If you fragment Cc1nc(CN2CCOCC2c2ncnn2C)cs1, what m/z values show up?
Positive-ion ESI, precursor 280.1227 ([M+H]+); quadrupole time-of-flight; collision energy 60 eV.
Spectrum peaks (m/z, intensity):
strong (>30%): 112.022 [C5H6NS+] 70.996
medium (5-30%): 126.038 [C6H8NS+] 85.053
weak (<5%): 140.017 [C6H6NOS+] 114.037 [C5H8NS+] 100.022 [C4H6NS+] 85.011 84.056 [C3H6N3+] 70.030 [C3H4NO+]
CCS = 159.8
